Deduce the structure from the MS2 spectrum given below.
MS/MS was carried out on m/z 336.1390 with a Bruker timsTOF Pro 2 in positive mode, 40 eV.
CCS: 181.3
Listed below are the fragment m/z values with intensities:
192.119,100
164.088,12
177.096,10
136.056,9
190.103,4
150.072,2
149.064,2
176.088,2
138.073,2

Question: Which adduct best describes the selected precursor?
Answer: [M+H]+
Question: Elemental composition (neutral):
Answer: C16H19ClFN5
Question: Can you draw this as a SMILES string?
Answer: Cc1cc(F)ccc1N1CCCC(Nc2ncnc(N)c2Cl)C1
Question: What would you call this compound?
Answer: 5-chloro-N4-[1-(4-fluoro-2-methylphenyl)piperidin-3-yl]pyrimidine-4,6-diamine
